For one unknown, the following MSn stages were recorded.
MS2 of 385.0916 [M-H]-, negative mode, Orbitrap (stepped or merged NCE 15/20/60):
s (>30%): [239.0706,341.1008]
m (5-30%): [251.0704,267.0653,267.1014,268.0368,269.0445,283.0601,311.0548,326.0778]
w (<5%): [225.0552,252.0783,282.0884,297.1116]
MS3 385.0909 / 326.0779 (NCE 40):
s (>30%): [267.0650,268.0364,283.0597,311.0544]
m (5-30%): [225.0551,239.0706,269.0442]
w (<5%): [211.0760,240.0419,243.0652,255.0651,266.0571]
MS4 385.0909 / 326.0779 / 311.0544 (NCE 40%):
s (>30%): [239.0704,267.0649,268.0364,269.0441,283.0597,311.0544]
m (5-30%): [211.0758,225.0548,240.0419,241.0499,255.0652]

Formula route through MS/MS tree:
C20H17O8-, minus C2H3O2 gives C18H14O6-, minus CH3 gives C17H11O6-
{"formula": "C20H18O8", "class": "Biphenyls and derivatives", "smiles": "COc1c(C2=CC(=O)CC(OC)C(=O)O2)cc(O)c(-c2ccc(O)cc2)c1O"}
